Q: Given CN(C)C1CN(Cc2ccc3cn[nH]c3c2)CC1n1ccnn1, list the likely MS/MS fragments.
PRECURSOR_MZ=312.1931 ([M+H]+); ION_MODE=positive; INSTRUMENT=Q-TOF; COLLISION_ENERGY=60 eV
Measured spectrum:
INTENSE (30-100%): 131.061 [C8H7N2+], 77.038 [C6H5+] | MODERATE (5-30%): 104.049, 103.054, 81.045 [C4H5N2+], 83.059 [C4H7N2+] | FAINT (0-5%): 96.070 [C5H8N2+], 102.047, 70.064 [C4H8N+], 68.050 [C4H6N+], 84.082 [C5H10N+]
Ion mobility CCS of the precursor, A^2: 176.2
